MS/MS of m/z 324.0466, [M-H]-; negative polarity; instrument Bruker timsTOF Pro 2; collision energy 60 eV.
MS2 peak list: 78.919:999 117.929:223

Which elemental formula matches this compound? C12H16BrN5O
Formula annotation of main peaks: 78.919 Br-
Which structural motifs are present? amide; pyrazole; aryl bromide
Suggested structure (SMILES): CCn1cc(NC(=O)c2[nH]nc(C(C)C)c2Br)cn1
Common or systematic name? 4-bromo-N-(1-ethyl-1H-pyrazol-4-yl)-3-(propan-2-yl)-1H-pyrazole-5-carboxamide
